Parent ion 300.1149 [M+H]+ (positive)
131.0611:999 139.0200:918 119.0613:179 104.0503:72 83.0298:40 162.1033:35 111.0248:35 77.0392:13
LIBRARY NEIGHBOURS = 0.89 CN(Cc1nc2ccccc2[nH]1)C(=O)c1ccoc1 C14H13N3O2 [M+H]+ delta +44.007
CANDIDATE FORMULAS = C8H16ClF2N7O (+1.1 ppm), C10H22ClN3O3S (+2.0 ppm), C16H14FN3O2 (+2.1 ppm), C12H20ClF2NO3 (-7.9 ppm); 32 CHNOPSFCl formulas within 10 ppm
FORMULA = C16H14FN3O2
FRAGMENTS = 139.0200 C7H4FO2+; 111.0248 C6H4FO+; 83.0298 C5H4F+
SMILES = CN(Cc1nc2ccccc2[nH]1)C(=O)c1ccc(O)cc1F
INSTRUMENT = Bruker timsTOF Pro 2
COLLISION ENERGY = 40 eV
CCS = 170.5
